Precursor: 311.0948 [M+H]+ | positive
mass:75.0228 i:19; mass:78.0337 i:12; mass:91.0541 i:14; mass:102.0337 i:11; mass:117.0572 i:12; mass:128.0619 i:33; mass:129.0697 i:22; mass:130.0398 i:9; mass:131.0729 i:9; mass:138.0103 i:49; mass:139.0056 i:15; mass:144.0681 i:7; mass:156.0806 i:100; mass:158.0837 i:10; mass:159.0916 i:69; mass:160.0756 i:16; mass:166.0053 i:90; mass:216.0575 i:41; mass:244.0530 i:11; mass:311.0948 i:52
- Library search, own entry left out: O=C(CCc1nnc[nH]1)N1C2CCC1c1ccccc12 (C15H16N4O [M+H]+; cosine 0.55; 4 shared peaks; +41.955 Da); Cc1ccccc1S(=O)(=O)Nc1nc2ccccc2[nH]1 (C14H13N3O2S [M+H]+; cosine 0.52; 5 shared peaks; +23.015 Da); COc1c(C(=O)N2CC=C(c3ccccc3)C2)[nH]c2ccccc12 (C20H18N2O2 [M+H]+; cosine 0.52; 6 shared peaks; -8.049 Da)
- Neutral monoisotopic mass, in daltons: 310.0873
- Formula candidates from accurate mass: C13H12F2N4O3 (-0.7 ppm), C18H15ClN2O (+0.8 ppm), C9H19N4O4PS (+3.4 ppm), C16H19FOS2 (+4.5 ppm); 30 CHNOPSFCl formulas within 5 ppm
- What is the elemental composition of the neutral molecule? C18H15ClN2O
- Class-specific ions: 91.0541 = benzyl/tropylium
- Which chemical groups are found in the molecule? amide; benzene ring; aryl chloride
- Molecular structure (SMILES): c1ccn(C(C(=O)Nc2ccccc2Cl)c2ccccc2)c1
- Instrument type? Orbitrap ID-X, MSn scans merged into one pseudo-MS2
- Collision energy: NCE 20/30/40/45/60 merged
